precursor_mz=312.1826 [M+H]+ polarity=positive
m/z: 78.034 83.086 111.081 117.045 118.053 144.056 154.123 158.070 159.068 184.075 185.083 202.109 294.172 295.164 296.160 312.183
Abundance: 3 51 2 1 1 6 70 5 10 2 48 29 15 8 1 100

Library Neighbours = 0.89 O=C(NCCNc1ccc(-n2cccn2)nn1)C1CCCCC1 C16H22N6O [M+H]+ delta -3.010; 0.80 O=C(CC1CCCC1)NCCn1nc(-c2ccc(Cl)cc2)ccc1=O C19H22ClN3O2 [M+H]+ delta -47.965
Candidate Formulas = C17H21N5O (+2.3 ppm), C9H25N7O3S (+4.4 ppm), C14H25N5OS (-8.5 ppm); 21 CHNOPSFCl formulas within 10 ppm
Formula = C17H21N5O
Smiles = C(#N)c1c(NCCNC(=O)C2CCCCC2)nc2ccccn12
Instrument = Bruker timsTOF Pro 2
Collision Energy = 20/40/60 eV combined
Ccs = 180.9
